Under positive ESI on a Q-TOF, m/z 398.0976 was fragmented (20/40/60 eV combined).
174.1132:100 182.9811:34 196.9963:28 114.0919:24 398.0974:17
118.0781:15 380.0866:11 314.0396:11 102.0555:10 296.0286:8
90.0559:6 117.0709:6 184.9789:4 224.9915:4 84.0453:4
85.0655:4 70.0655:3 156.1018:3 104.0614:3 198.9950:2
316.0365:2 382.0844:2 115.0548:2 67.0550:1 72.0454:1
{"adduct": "[M+H]+", "neutral_mass": "397.0889", "formula": "C18H24BrNO4", "name": "3-[3-(4-bromo-3-methylphenyl)-N-(oxan-4-yl)propanamido]propanoic acid", "smiles": "Cc1cc(CCC(=O)N(CCC(=O)O)C2CCOCC2)ccc1Br"}
